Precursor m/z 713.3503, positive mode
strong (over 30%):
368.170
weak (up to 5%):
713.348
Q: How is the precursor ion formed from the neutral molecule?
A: [2M+Na]+
Q: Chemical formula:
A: C17H23N5O3
Q: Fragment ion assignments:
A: 368.170 C17H23N5NaO3+
Q: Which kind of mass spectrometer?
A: Bruker timsTOF Pro 2
Q: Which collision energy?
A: 20 eV
Q: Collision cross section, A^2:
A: 259.0
